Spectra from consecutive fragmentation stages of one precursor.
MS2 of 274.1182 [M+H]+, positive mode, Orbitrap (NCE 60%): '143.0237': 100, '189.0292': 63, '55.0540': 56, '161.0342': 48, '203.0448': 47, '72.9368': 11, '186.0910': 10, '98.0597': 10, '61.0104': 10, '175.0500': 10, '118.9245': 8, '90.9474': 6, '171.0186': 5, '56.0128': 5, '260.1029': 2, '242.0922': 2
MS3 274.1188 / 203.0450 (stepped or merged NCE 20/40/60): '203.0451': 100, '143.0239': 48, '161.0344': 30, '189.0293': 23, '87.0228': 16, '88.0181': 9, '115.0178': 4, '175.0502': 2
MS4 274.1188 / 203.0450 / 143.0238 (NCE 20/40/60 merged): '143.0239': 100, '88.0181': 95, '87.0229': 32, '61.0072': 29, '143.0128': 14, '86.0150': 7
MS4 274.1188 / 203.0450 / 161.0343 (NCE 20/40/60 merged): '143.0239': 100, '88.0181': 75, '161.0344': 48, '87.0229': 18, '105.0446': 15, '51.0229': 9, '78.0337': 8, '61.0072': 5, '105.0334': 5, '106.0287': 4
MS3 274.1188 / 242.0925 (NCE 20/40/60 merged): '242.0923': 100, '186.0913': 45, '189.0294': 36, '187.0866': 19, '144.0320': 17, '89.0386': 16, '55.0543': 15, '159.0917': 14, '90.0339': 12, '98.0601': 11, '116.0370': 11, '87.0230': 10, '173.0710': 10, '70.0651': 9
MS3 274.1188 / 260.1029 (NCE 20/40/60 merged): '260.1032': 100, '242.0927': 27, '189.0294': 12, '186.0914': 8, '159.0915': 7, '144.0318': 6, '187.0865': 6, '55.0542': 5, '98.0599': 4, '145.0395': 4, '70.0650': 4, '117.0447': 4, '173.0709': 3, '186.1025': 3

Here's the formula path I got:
C14H16N3O3+, minus C4H9N gives C10H7N2O3+, minus C2H4O2 gives C8H3N2O+
C14H16N3O3+, minus C4H9N gives C10H7N2O3+, minus C2H2O gives C8H5N2O2+
C14H16N3O3+, minus CH4O gives C13H12N3O2+
C14H16N3O3+, minus CH2 gives C13H14N3O3+
formula	C14H15N3O3
smiles	c12cc(C(=O)N3CCCC3)ccc1[nH]nc2C(=O)OC
